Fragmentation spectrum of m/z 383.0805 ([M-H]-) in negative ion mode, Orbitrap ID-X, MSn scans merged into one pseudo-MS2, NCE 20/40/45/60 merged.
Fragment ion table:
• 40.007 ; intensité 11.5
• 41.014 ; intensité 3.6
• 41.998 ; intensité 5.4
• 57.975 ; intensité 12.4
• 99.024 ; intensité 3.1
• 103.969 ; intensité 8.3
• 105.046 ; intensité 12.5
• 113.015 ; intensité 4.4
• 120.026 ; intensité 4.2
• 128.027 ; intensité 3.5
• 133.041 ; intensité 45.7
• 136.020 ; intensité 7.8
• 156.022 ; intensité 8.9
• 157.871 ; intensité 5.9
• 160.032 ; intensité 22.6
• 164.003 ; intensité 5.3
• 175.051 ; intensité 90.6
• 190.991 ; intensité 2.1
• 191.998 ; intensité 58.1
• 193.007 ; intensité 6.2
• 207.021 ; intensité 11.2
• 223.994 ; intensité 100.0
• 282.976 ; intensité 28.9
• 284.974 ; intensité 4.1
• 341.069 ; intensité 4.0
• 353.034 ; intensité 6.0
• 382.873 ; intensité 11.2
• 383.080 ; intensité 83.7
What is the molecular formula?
C20H17ClN2O4
Write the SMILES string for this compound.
COc1cc(Cl)cc2c1OC=CC(C(=O)Nc1ccc(NC(C)=O)cc1)=C2
